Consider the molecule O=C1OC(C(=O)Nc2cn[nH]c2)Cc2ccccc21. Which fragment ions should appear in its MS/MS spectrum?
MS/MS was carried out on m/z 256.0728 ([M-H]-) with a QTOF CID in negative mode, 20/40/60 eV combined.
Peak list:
103.056 (7, C8H7-), 108.021 (24, C4H2N3O-), 134.037 (13, C6H4N3O-), 158.062 (4, C10H8NO-), 170.073 (3), 184.088 (10, C11H10N3-), 212.083 (100, C12H10N3O-), 256.073 (5, C13H10N3O3-)
